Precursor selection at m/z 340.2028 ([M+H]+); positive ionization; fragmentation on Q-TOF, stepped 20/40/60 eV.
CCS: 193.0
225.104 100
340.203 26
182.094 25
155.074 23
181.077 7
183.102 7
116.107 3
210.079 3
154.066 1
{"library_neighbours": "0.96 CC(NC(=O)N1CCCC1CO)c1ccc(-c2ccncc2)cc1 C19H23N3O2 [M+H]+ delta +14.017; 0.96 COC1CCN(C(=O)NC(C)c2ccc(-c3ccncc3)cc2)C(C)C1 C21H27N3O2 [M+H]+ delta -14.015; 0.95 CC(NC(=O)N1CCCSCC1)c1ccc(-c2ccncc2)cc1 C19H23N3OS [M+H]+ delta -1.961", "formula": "C20H25N3O2", "name": "3-{[1-(hydroxymethyl)cyclopropyl]methyl}-3-methyl-1-{1-[4-(pyridin-4-yl)phenyl]ethyl}urea", "smiles": "CC(NC(=O)N(C)CC1(CO)CC1)c1ccc(-c2ccncc2)cc1"}
